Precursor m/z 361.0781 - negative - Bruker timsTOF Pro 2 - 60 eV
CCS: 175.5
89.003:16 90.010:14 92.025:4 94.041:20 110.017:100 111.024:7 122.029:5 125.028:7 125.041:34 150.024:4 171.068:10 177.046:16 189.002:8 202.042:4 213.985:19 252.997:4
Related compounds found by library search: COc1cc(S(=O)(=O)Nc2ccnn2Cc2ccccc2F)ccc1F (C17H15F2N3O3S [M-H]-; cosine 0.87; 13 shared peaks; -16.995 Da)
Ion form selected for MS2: [M-H]-
Monoisotopic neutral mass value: 362.0849
Possible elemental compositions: C16H12F6N2O (0.0 ppm), C16H15FN4O3S (+1.3 ppm), C22H16FO2P (-5.0 ppm), C9H20Cl2N6O5 (-5.1 ppm), C23H16ClFO (-5.5 ppm); 132 CHNOPSFCl formulas within 10 ppm
MolecularFormula: C16H15FN4O3S
Molecular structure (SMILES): S(=O)(=O)(Nc1ccnn1Cc1ccccn1)c1ccc(F)c(OC)c1
